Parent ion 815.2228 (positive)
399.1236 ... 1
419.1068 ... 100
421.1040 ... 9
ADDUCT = [2M+Na]+
FORMULA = C18H19ClF2N4O2
PRECURSOR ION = C36H38Cl2F4N8NaO4+
INSTRUMENT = Bruker timsTOF Pro 2
COLLISION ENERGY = 40 eV
CCS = 269.5
